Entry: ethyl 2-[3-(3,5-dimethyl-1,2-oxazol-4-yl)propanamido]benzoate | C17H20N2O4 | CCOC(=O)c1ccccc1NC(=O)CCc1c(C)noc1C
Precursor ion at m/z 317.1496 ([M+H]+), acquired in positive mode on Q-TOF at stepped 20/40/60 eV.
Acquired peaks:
# large, over 30%
68.0498 [C4H6N+],110.0609 [C6H8NO+],120.0453 [C7H6NO+],271.1084 [C15H15N2O3+]
# medium, 5 to 30%
92.0501 [C6H6N+],152.0715 [C8H10NO2+],166.0872 [C9H12NO2+],253.0974 [C15H13N2O2+],317.1497 [C17H21N2O4+]
# small, up to 5%
82.0653 [C5H8N+],90.0346 [C6H4N+],146.0243 [C8H4NO2+]
